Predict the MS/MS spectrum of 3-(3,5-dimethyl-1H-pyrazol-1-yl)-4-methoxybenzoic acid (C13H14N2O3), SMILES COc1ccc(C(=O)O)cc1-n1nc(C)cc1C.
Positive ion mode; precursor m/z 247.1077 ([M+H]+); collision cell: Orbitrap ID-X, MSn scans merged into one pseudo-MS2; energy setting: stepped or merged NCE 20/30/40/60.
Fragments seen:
major (30-100%): 83.0729 229.0972 [C13H13N2O2+] 247.1076 [C13H15N2O3+]
moderate (5-30%): 42.0338 65.0384 68.0494 82.0651 131.0605 173.1075 [C11H13N2+] 186.0789 [C11H10N2O+] 201.1023 [C12H13N2O+] 219.1129 [C12H15N2O2+]
